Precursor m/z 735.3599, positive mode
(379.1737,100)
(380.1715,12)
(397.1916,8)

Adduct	[2M+Na]+
Formula	C19H24N4O3
Precursor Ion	C38H48N8NaO6+
Fragments	379.1737 C19H24N4NaO3+
Rdbe	10
Instrument	Bruker timsTOF Pro 2
Collision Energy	stepped 20/40/60 eV
Ccs	268.0
